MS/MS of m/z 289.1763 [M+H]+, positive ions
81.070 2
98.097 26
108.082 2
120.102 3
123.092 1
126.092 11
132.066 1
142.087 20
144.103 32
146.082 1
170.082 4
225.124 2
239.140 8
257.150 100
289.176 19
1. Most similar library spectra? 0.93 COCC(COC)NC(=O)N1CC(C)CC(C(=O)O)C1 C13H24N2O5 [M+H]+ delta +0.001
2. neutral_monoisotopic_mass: 288.1685
3. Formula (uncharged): C13H24N2O5
4. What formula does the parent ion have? C13H25N2O5+
5. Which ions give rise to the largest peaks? 257.150 C12H21N2O4+, 144.103 C7H14NO2+, 98.097 C6H12N+
6. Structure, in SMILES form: COCC(COC)NC(=O)N1CCC(C)C(C(=O)O)C1
7. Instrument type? Bruker timsTOF Pro 2
8. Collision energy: 20/40/60 eV combined
9. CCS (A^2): 162.0
